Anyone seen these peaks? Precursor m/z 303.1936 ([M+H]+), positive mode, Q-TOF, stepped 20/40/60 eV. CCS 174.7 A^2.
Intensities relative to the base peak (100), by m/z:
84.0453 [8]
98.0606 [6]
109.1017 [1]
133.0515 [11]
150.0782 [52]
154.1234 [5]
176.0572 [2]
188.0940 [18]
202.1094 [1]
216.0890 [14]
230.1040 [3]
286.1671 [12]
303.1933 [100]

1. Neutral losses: H3N (ammonia) to 286.1671
2. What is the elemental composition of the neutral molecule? C15H22N6O
3. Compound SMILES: Cn1ncc2c(NC3CCC(=O)NC3C(C)(C)C)ncnc21
